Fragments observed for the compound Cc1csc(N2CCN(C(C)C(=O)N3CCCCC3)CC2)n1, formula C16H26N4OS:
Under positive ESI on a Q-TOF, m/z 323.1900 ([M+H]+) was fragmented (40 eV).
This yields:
> 141.049=100.0
> 210.107=75.7
> 167.065=65.0
> 96.082=49.7
> 115.033=16.7
> 70.066=7.4
> 94.066=6.8
> 212.103=4.9
> 143.045=4.7
> 169.062=4.0
> 114.038=2.9
> 79.055=2.8
